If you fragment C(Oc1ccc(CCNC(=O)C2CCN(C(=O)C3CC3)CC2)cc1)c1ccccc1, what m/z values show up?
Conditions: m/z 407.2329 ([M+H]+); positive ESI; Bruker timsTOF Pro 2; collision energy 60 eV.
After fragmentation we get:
82.0657 (7), 84.0813 (48), 91.0549 (100), 94.0656 (14), 112.0764 (82), 121.0658 (3)
